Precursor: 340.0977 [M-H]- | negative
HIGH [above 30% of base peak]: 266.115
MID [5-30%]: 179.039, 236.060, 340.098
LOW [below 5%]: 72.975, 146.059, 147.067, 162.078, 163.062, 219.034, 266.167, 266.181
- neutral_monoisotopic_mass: 341.1059
- Which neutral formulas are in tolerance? C14H17ClFN5O2 (-1.5 ppm), C9H17ClF5N5O (+2.3 ppm), C15H15N7OS (-2.6 ppm); 39 CHNOPSFCl formulas within 5 ppm
- Which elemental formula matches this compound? C15H15N7OS
- Fragment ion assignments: 236.060 C9H10N5OS-; 179.039 C7H7N4S-
- Proposed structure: Cc1cc(C)n2nc(SCC(=O)NN=Cc3cccnc3)nc2n1
- Instrument: Orbitrap ID-X
- Collision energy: 20% (normalized)
